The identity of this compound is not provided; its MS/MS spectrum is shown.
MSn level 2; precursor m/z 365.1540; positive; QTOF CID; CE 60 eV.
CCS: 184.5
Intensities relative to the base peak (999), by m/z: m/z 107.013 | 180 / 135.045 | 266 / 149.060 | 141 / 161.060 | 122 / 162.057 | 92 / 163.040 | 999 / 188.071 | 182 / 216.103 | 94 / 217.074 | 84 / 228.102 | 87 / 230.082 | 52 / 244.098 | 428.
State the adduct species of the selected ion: [M+H]+. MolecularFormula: C18H24N2O4S. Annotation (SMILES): CN=S1(=O)CCCC2(CCCN2C(=O)c2ccc3c(c2)OCCO3)C1.
